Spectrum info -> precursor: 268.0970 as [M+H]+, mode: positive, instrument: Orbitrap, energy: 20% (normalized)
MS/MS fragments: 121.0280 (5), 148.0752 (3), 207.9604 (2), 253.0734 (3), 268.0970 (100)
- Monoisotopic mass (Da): 267.0895
- Chemical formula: C16H13NO3
- Composition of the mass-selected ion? C16H14NO3+
- Write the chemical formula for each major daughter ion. 253.0734 C15H11NO3+
- What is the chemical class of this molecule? Flavonoids / O-methylated flavonoids
- Name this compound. 2-(2-amino-3-methoxyphenyl)-4H-1-benzopyran-4-one
- Output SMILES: COc1cccc(-c2cc(=O)c3ccccc3o2)c1N
- In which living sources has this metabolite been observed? Pestalotiopsis neglecta
